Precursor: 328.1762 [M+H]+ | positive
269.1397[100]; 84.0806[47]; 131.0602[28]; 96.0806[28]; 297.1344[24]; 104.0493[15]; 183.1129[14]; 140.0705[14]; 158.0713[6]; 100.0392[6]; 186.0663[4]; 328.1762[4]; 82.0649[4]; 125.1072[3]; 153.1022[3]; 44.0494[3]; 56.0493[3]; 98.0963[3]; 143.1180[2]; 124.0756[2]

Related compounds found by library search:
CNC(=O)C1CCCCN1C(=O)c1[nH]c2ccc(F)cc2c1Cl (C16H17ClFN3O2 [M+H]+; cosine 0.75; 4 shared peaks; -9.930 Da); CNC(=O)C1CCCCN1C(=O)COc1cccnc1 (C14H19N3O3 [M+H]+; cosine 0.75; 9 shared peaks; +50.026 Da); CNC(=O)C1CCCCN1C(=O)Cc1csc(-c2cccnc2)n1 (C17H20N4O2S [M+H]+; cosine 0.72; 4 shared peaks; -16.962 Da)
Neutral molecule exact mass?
327.1695
Possible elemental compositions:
C12H22ClN9 (+0.8 ppm), C17H21N5O2 (-1.8 ppm), C16H25NO6 (+2.2 ppm); 15 CHNOPSFCl formulas within 5 ppm
MolecularFormula:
C17H21N5O2
Fragment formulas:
269.1397 C15H17N4O+; 96.0806 C6H10N+; 84.0806 C5H10N+
Connectivity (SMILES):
CNC(=O)C1CCCCN1C(=O)Cn1cnc(-c2ccccc2)n1
Which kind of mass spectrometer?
Orbitrap ID-X
Collision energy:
merged NCE 15/20/30/60
